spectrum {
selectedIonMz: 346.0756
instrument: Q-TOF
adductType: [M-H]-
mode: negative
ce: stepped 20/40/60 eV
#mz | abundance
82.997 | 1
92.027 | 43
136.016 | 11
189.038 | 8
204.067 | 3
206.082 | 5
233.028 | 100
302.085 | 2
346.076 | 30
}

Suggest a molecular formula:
C17H17NO5S
Elucidated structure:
O=C(O)C1COCCN1C(=O)c1cccc(OCc2cccs2)c1
